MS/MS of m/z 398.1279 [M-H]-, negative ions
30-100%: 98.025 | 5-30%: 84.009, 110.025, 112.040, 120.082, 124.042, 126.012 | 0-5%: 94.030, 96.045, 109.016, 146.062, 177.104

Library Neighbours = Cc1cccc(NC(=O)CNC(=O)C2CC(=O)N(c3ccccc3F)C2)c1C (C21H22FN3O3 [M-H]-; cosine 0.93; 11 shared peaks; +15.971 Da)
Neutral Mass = 399.1350
Formula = C21H22ClN3O3
Fragments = 124.042 C6H6NO2-; 98.025 C4H4NO2-; 84.009 C3H2NO2-
Smiles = Cc1cccc(C)c1NC(=O)CNC(=O)C1CC(=O)N(c2ccc(Cl)cc2)C1
Instrument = Bruker timsTOF Pro 2
Collision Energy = 60 eV
Ccs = 204.8
